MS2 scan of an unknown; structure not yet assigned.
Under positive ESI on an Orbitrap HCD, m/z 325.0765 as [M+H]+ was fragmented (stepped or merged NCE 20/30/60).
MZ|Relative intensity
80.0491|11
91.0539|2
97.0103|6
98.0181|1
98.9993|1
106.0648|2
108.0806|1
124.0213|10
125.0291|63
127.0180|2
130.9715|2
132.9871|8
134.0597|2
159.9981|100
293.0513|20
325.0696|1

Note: [M+H]+ assumed; M = 325.0765 - 1.0073 = 324.0692 Da.
Formula: C15H17ClN2O2S, -2.2 ppm, RDBE 8 (one of 47 candidates at 5 ppm).
Which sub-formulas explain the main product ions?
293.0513 C14H14ClN2OS+, loss of methanol (CH4O)
159.9981 C6H7ClNS+, loss of C9H11NO2
132.9871 C5H6ClS+, loss of C10H12N2O2
125.0291 C6H7NS+, loss of C9H11ClNO2
124.0213 C6H6NS+, loss of C9H12ClNO2
With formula C15H17ClN2O2S, the structure that explains the spectrum is COC(CNC(=O)Nc1ccccc1C)c1ccc(Cl)s1.
